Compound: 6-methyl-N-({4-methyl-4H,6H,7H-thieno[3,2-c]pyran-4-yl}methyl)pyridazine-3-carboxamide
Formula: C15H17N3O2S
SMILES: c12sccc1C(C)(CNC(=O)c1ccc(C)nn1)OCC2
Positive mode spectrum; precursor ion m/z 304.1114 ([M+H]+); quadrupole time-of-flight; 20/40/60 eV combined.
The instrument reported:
#m/z  INTENSITY (%)  Ion
77.0393  10
91.0552  14
93.0702  12
97.0112  32  C5H5S+
103.0549  12
105.0704  16
111.0271  46  C6H7S+
115.0548  11
121.0402  16  C6H5N2O+
125.0427  14  C7H9S+
127.0581  15  C7H11S+
134.0192  44  C8H6S+
137.0429  73  C8H9S+
138.0669  19  C6H8N3O+
149.0427  88  C9H9S+
150.0669  68  C7H8N3O+
155.0535  100  C8H11OS+
167.0531  34  C9H11OS+
286.1016  15  C15H16N3OS+
304.1123  28  C15H18N3O2S+
